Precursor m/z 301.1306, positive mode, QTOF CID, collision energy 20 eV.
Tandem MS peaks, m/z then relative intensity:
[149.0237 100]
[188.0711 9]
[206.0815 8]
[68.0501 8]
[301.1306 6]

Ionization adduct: [M+H]+
Elemental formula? C15H16N4O3
What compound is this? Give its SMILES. Cn1cc(CN(C(=O)c2ccc(C(=O)O)cc2)C2CC2)nn1
